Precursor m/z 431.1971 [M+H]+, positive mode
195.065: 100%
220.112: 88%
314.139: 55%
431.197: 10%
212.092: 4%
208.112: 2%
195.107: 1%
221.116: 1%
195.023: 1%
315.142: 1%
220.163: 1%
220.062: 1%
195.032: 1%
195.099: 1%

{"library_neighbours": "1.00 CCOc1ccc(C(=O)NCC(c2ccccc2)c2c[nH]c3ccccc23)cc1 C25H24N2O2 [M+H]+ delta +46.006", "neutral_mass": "430.1893", "candidate_formulas": "C26H26N2O4 (+1.3 ppm), C15H29ClF2N6O4 (-2.0 ppm), C18H31ClN6O2S (-4.5 ppm); 73 CHNOPSFCl formulas within 5 ppm", "formula": "C26H26N2O4", "class": "Indoles and derivatives", "groups": "amide; methoxy; benzene ring; indole", "smiles": "COc1cc(C(=O)NCC(c2ccccc2)c2c[nH]c3ccccc23)cc(OC)c1OC", "instrument": "Orbitrap ID-X", "collision_energy": "15% (normalized)"}
